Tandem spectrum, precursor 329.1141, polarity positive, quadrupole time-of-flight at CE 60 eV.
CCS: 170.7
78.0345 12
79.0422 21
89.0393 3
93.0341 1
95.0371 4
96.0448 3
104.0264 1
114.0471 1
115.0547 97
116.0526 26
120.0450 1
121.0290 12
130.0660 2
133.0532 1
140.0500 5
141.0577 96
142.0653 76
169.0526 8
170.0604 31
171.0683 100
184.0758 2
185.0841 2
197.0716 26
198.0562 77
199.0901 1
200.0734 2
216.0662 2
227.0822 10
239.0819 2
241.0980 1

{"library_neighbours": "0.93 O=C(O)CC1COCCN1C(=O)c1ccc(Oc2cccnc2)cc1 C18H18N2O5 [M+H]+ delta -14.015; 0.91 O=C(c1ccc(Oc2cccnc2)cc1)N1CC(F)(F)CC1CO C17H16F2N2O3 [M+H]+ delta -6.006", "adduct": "[M+H]+", "neutral_mass": "328.1059", "formula": "C17H16N2O5", "groups": "carboxylic acid, amide, benzene ring, pyridine, morpholine", "smiles": "O=C(O)C1CN(C(=O)c2ccc(Oc3cccnc3)cc2)CCO1"}
